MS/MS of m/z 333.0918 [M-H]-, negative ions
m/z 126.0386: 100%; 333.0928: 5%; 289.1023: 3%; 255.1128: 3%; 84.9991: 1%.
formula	C16H18N2O4S
precursor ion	C16H17N2O4S-
smiles	c1(C(=O)O)cc(CNC(=O)Cc2csc(CC)n2)ccc1OC
name	5-{[2-(2-ethyl-1,3-thiazol-4-yl)acetamido]methyl}-2-methoxybenzoic acid
instrument	Bruker timsTOF Pro 2
collision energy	20 eV
ccs	176.6
